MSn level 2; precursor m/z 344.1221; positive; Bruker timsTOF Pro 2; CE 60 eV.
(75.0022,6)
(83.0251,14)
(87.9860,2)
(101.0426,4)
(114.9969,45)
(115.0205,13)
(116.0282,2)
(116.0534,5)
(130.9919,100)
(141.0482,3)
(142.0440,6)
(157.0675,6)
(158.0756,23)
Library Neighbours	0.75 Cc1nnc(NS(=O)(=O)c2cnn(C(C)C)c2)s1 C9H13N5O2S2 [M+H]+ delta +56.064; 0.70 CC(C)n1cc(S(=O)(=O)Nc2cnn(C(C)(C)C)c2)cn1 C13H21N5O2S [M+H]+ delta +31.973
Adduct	[M+H]+
Neutral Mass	343.1137
Candidate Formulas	C8H16F3N9OS (-0.7 ppm), C13H21N5O2S2 (+3.4 ppm), C10H19F2N5O4S (+6.5 ppm); 71 CHNOPSFCl formulas within 10 ppm
Formula	C13H21N5O2S2
Smiles	n1nc(NS(=O)(=O)c2cnn(C(C)(C)C)c2)sc1CC(C)C
Name	1-tert-butyl-N-[5-(2-methylpropyl)-1,3,4-thiadiazol-2-yl]-1H-pyrazole-4-sulfonamide
